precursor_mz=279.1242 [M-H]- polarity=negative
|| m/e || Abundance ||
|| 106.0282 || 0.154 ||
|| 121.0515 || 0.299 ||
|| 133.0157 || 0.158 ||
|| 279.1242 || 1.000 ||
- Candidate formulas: C15H20O5 (+1.4 ppm), C9H13FN10 (+2.2 ppm), C13H22F2O2S (+2.2 ppm), C8H17F5N4O (-2.8 ppm), C16H16N4O (-3.3 ppm); 11 CHNOPSFCl formulas within 5 ppm
- What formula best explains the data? C16H16N4O
- MS2 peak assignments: 133.0157 C5HN4O-; 121.0515 C5H5N4-; 106.0282 C4H2N4-
- What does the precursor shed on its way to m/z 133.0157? C11H14
- Deduced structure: Cn1cc(C#N)c(NC(=O)C2CCc3ccccc3C2)n1
- MS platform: Orbitrap ID-X
- Which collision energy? stepped or merged NCE 20/45/60
